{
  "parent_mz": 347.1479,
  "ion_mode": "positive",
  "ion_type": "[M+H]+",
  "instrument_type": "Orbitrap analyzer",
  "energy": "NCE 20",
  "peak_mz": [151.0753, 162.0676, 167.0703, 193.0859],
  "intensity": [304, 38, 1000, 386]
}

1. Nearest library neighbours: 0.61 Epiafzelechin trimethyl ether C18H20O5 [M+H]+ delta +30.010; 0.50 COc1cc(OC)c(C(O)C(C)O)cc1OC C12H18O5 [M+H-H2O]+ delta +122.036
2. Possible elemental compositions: C11H25F2N4O2PS (+0.7 ppm), C13H23FN6S2 (-1.0 ppm), C8H15F5N10 (+1.4 ppm), C19H22O6 (-2.9 ppm); 35 CHNOPSFCl formulas within 5 ppm
3. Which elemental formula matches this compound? C19H22O6
4. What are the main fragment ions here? 193.0859 C11H13O3+, 167.0703 C9H11O3+, 162.0676 C10H10O2+, 151.0753 C9H11O2+
5. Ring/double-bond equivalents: 9
6. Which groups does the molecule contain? alcohol, methoxy, benzene ring
7. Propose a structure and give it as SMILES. COc1cc(OC)c2c(c1)OC(c1ccc(OC)c(OC)c1)C(O)C2
8. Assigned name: Catechin tetramethylether
